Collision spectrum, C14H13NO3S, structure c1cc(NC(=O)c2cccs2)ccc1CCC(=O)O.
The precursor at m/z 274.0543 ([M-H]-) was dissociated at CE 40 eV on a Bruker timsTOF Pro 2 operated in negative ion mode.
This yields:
# Major, above 30% of base peak
82.9964
# Moderate, 5-30%
118.0293	146.0601	190.0531
# Minor, below 5%
144.0480	190.0488
Collision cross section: 175.6
